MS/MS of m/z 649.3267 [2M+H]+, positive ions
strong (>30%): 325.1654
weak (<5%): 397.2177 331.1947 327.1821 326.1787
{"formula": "C18H20N4O2", "precursor_ion": "C36H41N8O4+", "fragments": "325.1654 C18H21N4O2+", "instrument": "Bruker timsTOF Pro 2", "collision_energy": "40 eV"}
